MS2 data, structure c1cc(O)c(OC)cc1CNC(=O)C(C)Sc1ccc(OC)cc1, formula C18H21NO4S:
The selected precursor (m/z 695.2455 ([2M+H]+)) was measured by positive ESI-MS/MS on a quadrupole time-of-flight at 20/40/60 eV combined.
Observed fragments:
122.036:6[C7H6O2+] 137.060:74[C8H9O2+] 167.053:6[C9H11OS+] 212.073:7[C10H14NO2S+] 348.126:100[C18H22NO4S+]
